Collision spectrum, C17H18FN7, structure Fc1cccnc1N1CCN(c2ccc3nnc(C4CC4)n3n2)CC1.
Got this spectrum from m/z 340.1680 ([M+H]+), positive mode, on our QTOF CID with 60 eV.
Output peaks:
[
79.0296[15.5%]
80.0498[14.6%] (C5H6N+)
96.0249[100.0%] (C5H3FN+)
112.0559[23.8%]
113.0516[22.1%] (C5H6FN2+)
119.0606[14.8%] (C7H7N2+)
123.0355[16.1%] (C6H4FN2+)
125.0514[34.7%] (C6H6FN2+)
137.0514[56.2%] (C7H6FN2+)
139.0669[47.7%] (C7H8FN2+)
161.0808[24.1%] (C8H9N4+)
165.0827[31.5%] (C9H10FN2+)
]
CCS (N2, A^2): 184.1
